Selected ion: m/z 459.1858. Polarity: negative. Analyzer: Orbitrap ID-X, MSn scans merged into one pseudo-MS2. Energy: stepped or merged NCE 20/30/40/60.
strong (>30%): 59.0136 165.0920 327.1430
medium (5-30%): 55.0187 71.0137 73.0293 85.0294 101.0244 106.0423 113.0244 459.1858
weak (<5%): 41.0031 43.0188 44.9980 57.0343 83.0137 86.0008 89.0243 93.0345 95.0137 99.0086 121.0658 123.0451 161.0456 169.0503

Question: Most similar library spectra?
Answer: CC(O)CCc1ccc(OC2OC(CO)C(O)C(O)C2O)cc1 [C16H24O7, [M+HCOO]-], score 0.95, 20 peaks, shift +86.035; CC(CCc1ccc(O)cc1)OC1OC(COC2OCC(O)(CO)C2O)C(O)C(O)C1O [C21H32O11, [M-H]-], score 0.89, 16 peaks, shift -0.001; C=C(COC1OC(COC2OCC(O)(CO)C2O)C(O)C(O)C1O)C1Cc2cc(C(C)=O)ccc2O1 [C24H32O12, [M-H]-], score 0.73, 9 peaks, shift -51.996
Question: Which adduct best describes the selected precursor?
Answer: [M-H]-
Question: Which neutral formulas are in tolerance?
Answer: C13H33ClN10O2S2 (+2.8 ppm), C23H29FN4O3S (-3.0 ppm), C21H32O11 (-3.0 ppm), C31H25FN2O (-4.4 ppm), C22H36O6S2 (-4.9 ppm); 107 CHNOPSFCl formulas within 5 ppm
Question: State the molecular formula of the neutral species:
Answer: C21H32O11
Question: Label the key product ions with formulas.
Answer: 165.0920 C10H13O2-; 106.0423 C7H6O-; 101.0244 C4H5O3-; 85.0294 C4H5O2-; 73.0293 C3H5O2-; 71.0137 C3H3O2-; 59.0136 C2H3O2-; 55.0187 C3H3O-
Question: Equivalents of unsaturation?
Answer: 6
Question: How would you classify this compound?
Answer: Fatty acyl glycosides
Question: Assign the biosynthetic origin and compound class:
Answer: Shikimates and Phenylpropanoids > Phenylethanoids (C6-C2)
Question: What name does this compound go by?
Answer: 6''-Arabinosylrhododendrin
Question: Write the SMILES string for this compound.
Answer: CC(CCc1ccc(O)cc1)OC1OC(COC2OC(CO)C(O)C2O)C(O)C(O)C1O
